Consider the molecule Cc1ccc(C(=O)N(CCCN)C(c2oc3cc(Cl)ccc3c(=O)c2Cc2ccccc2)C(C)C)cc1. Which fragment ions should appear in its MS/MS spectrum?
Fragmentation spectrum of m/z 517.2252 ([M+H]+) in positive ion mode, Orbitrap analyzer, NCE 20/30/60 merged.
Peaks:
Product m/z|Height [%]
91.0544|7
119.0493|71
119.0856|3
154.9897|8
176.1073|100
193.1339|17
247.0527|7
325.0996|6
